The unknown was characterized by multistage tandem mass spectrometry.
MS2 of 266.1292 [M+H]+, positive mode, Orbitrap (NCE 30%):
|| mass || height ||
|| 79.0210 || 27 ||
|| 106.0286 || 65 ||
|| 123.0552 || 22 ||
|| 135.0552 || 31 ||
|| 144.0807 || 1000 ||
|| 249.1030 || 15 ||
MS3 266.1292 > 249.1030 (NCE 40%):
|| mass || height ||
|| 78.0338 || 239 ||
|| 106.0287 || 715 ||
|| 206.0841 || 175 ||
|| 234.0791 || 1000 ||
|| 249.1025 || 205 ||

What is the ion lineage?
C16H16N3O+ -(H3N)-> C16H13N2O+
Formula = C16H15N3O
Class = Indoles and derivatives / Indoles
Smiles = c12ccccc1[nH]cc2CCNC(=O)c1cccnc1
Name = Nicotredole
